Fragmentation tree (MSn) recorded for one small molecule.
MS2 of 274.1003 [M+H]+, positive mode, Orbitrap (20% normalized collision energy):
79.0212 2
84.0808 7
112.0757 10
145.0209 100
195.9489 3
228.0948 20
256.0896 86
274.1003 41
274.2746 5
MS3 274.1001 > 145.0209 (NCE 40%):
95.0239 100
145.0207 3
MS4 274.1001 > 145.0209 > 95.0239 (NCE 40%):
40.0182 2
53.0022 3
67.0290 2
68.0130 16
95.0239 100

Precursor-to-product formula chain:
C11H14F2N3O3+ -(C6H11NO2)-> C5H3F2N2O+ -(CF2)-> C4H3N2O+
Q: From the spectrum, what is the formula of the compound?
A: C11H13F2N3O3
Q: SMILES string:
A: O=C(O)C1CCCN(C(=O)c2cnn(C(F)F)c2)C1
